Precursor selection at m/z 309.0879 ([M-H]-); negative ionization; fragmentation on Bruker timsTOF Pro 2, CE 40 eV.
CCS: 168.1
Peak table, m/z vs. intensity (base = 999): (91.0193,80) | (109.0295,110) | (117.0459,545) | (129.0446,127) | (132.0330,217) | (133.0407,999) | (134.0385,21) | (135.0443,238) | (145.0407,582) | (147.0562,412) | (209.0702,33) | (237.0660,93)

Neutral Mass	310.0954
Fragments	147.0562 C8H7N2O-; 145.0407 C8H5N2O-; 135.0443 C8H7O2-; 133.0407 C7H5N2O-; 132.0330 C7H4N2O-; 129.0446 C8H5N2-; 117.0459 C7H5N2-; 109.0295 C6H5O2-
Formula	C17H14N2O4
Smiles	O=C1CN(C(=O)c2cccc3c2OCCO3)c2ccccc2N1
